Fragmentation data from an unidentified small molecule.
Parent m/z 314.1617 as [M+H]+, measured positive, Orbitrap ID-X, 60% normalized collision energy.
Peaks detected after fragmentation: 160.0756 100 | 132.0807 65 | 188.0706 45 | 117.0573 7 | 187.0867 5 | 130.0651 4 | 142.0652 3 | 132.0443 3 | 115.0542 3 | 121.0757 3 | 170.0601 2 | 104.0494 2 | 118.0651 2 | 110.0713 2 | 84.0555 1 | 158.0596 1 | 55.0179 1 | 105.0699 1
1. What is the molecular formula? C16H19N5O2
2. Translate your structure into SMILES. c1(C(C)NC(=O)c2ccccc2N2CCCC2=O)nncn1C
